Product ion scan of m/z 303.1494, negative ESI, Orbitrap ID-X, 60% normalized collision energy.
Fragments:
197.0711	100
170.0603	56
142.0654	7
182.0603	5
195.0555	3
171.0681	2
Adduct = [M-H]-
Candidate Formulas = C12H21F5N2O (-2.4 ppm), C9H22F2N4O5 (+2.8 ppm), C20H20N2O (-2.9 ppm); 11 CHNOPSFCl formulas within 5 ppm
Formula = C20H20N2O
Smiles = Cc1ccc(CN2CCc3[nH]c4ccccc4c(=O)c3C2)cc1
